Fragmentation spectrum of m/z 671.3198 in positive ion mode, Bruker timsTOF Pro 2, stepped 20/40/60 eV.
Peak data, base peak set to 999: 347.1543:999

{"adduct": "[2M+Na]+", "formula": "C17H22F2N2O2"}
